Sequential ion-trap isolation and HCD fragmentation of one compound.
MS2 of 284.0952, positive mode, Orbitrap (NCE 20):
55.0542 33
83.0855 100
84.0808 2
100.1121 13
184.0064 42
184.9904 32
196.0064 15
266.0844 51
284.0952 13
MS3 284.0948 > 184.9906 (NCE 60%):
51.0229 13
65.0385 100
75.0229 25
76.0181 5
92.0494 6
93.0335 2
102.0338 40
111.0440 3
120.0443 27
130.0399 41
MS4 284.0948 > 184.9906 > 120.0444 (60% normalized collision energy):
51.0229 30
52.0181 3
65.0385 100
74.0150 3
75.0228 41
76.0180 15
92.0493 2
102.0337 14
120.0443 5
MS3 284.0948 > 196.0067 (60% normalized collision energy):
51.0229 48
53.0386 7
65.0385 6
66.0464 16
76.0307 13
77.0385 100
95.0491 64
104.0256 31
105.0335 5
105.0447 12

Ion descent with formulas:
C13H18NO4S+ -(C6H13N)-> C7H5O4S+
C13H18NO4S+ -(C5H12O)-> C8H6NO3S+
{"adduct": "[M+H]+", "formula": "C13H17NO4S", "smiles": "OC(=O)c1ccccc1S(=O)(=O)N1CCCCC1C", "name": "2-[(2-methylpiperidin-1-yl)sulfonyl]benzoic acid"}
